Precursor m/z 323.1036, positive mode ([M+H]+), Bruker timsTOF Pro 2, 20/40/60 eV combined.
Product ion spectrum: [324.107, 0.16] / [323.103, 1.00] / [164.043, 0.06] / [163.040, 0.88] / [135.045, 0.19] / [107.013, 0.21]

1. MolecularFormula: C18H14N2O4
2. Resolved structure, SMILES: O=C(Nc1ccc(-c2cnco2)cc1)c1ccc2c(c1)OCCO2
